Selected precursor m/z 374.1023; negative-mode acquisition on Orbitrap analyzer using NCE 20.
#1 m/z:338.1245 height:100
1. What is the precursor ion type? [M+Cl]-
2. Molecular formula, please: C17H17N5O3
3. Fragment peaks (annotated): 338.1245 C17H16N5O3-
4. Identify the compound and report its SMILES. CCOc1nccn2c(CNC(=O)c3ccc(C(C)=O)cc3)nnc12
